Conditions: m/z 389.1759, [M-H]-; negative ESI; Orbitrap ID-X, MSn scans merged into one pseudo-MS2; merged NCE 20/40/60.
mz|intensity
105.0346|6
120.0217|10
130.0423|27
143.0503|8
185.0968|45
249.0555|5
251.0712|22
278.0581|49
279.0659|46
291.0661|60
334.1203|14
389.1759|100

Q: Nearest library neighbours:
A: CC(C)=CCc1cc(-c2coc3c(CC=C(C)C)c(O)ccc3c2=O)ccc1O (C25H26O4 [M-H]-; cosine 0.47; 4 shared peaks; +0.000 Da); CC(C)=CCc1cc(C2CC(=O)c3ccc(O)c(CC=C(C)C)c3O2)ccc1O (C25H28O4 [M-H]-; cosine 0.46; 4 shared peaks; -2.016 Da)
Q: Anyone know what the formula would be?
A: C25H26O4
Q: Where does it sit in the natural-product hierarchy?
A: Shikimates and Phenylpropanoids / Flavonoids
Q: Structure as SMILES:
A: CC(C)=CCc1cc(-c2cc(=O)c3cc(CC=C(C)C)c(O)cc3o2)ccc1O
Q: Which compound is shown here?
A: Licoflavone B
Q: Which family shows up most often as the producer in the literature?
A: Fabaceae
